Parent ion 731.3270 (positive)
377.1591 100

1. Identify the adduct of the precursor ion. [2M+Na]+
2. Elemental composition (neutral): C19H22N4O3
3. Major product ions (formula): 377.1591 C19H22N4NaO3+
4. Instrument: Bruker timsTOF Pro 2
5. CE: stepped 20/40/60 eV
6. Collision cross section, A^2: 257.9
